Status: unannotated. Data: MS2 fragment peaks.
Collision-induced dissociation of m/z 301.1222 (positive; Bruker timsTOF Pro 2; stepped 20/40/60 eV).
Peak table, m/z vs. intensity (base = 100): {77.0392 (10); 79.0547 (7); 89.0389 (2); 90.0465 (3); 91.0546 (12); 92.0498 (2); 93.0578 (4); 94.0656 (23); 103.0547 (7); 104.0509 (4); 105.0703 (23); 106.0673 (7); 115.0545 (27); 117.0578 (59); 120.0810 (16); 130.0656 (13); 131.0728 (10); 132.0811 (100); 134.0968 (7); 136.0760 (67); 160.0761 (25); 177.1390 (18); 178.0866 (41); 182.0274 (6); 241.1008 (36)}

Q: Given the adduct [M+H]+, what is the neutral mass? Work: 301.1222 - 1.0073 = 300.1149 Da.
Mass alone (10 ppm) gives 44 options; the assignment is C13H20N2O4S, error +1.8 ppm, RDBE 5.
Interpretation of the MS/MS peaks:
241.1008 C11H17N2O2S+, loss of acetic acid (C2H4O2)
178.0866 C10H12NO2+, loss of C3H9NO2S
136.0760 C8H10NO+, loss of C5H11NO3S
132.0811 C9H10N+, loss of C4H11NO4S
117.0578 C8H7N+, loss of C5H14NO4S
Here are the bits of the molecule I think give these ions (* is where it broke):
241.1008 *C(C)c1ccc(NS(=O)(=O)N(C)CC)cc1
178.0866 *Nc1ccc(C(C)CC(=O)O)cc1
132.0811 *CC(C)c1ccc(N*)cc1
117.0578 *Nc1ccc(C(*)C)cc1
Note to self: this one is CCN(C)S(=O)(=O)Nc1ccc(C(C)CC(=O)O)cc1, C13H20N2O4S.
